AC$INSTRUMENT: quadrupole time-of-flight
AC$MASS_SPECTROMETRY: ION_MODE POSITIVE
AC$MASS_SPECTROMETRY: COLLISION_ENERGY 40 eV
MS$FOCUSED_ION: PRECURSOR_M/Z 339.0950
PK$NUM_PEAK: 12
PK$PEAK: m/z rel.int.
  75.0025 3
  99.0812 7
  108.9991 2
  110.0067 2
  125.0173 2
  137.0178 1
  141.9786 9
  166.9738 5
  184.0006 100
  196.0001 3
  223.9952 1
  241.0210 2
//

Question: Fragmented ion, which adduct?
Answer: [M+H]+
Question: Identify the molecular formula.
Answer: C14H18N4O2S2
Question: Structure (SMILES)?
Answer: CC(C)(C)CC(=O)NCC(=O)Nc1nnc(-c2ccsc2)s1
Question: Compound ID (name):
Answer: 3,3-dimethyl-N-({[5-(thiophen-3-yl)-1,3,4-thiadiazol-2-yl]carbamoyl}methyl)butanamide
